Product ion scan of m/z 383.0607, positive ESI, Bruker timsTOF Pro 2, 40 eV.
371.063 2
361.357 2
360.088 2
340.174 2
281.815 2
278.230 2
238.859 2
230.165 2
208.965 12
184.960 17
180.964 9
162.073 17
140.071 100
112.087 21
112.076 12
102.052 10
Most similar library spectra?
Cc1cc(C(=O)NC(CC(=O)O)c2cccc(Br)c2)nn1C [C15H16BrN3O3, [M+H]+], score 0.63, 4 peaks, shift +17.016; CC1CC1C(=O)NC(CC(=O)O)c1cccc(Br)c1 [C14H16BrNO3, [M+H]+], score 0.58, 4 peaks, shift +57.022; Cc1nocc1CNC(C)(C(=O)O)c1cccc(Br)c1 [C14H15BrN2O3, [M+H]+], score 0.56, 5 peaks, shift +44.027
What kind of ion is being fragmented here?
[M+H]+
What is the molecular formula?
C16H19BrN2O4
Parent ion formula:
C16H20BrN2O4+
Annotate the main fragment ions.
180.964 C8H6Br+; 140.071 C7H10NO2+; 112.076 C6H10NO+
Resolved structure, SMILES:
CN1CCC(C(=O)NC(CC(=O)O)c2cccc(Br)c2)CC1=O
